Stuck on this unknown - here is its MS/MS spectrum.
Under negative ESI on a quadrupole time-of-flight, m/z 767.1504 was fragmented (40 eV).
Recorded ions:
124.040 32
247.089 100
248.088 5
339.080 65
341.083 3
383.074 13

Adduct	[2M-H]-
Neutral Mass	384.0791
Precursor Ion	C32H33F2N4O12S2-
Fragments	247.089 C13H12FN2O2-, 124.040 C6H6NO2-
Formula	C16H17FN2O6S
Rdbe	9
Groups	carboxylic acid; amide; lactam; sulfone; benzene ring; aryl fluoride
Smiles	O=C(O)C1CS(=O)(=O)CCN1C(=O)C1CC(=O)N(c2ccccc2F)C1
Name	4-[1-(2-fluorophenyl)-5-oxopyrrolidine-3-carbonyl]-1,1-dioxo-1lambda6-thiomorpholine-3-carboxylic acid
